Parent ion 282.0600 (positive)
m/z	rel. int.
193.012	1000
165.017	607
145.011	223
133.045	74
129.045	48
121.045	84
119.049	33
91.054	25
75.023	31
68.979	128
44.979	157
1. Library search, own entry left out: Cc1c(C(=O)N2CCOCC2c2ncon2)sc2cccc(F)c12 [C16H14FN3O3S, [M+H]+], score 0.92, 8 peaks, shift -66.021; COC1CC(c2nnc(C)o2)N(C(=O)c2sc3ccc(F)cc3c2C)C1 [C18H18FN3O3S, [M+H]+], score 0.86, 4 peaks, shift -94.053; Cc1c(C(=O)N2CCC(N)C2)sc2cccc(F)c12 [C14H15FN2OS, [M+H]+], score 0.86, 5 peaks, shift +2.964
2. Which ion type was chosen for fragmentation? [M+H]+
3. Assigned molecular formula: C13H12FNO3S
4. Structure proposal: Cc1c(C(=O)NC(C)C(=O)O)sc2ccc(F)cc12
5. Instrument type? Orbitrap ID-X, MSn scans merged into one pseudo-MS2
6. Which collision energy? stepped or merged NCE 15/20/40/60
